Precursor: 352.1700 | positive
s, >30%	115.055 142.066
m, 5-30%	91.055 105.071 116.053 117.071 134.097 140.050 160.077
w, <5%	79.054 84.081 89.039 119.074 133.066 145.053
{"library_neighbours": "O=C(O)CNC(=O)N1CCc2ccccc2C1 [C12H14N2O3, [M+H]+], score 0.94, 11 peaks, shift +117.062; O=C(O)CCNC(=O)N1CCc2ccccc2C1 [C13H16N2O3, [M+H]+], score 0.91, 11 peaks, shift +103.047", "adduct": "[M+H]+", "neutral_mass": "351.1617", "formula": "C17H25N3O3S", "fragments": "142.066 C10H8N+, 117.071 C9H9+, 115.055 C9H7+", "diagnostic_ions": "91.055 = benzyl/tropylium, 84.081 = tetrahydropyridinium (piperidine type)", "smiles": "CCS(=O)(=O)N1CCC(NC(=O)N2CCc3ccccc3C2)CC1", "instrument": "Bruker timsTOF Pro 2", "collision_energy": "60 eV", "ccs": "180.5"}
